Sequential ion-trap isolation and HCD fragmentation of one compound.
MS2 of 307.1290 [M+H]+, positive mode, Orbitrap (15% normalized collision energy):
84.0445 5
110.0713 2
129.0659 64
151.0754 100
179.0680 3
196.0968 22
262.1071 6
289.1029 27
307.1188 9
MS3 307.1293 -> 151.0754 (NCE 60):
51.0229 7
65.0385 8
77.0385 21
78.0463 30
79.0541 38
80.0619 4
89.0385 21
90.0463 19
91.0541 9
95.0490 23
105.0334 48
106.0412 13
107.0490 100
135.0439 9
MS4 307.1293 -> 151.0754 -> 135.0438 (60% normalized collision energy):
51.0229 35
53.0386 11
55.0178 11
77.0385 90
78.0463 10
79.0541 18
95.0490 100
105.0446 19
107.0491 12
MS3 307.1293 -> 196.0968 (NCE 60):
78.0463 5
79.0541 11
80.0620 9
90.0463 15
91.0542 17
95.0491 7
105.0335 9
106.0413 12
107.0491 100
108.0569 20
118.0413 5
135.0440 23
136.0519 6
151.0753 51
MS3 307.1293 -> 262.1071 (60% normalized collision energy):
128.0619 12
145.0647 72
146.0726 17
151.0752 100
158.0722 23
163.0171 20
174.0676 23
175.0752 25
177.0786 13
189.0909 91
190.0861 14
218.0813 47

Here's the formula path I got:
C15H19N2O5+ -(C6H8N2O3)-> C9H11O2+ -(CH4)-> C8H7O2+
C15H19N2O5+ -(C5H5NO2)-> C10H14NO3+
C15H19N2O5+ -(CH3NO)-> C14H16NO4+
formula: C15H18N2O5
smiles: COc1ccc(CC(=O)NC2CCC(=O)NC2=O)cc1OC
